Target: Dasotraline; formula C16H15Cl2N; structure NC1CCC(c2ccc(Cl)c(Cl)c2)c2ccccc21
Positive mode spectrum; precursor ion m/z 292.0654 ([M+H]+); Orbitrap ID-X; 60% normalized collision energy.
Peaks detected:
{"mzs": [91.0540,122.9995,128.0619,129.0697,158.9762],
 "intensities": [4,4,3,13,100],
 "ann": ["C7H7+","C7H4Cl+","C10H8+","C10H9+","C7H5Cl2+"]}
